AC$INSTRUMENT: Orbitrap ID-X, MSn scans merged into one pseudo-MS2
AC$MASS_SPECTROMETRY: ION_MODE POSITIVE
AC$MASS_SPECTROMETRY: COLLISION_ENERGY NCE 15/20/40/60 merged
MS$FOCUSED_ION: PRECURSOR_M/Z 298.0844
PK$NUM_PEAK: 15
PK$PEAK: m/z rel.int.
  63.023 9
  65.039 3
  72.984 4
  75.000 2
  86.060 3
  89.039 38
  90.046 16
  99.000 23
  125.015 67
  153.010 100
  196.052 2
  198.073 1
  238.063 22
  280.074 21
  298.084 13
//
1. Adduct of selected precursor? [M+H]+
2. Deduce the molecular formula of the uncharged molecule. C14H16ClNO4
3. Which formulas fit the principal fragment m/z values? 280.074 C14H15ClNO3+, 238.063 C12H13ClNO2+, 153.010 C8H6ClO+, 125.015 C7H6Cl+, 89.039 C7H5+
4. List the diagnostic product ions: 125.015 = chlorobenzyl
5. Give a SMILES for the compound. Cc1cccc(C(=O)N2CCOCC2CC(=O)O)c1Cl
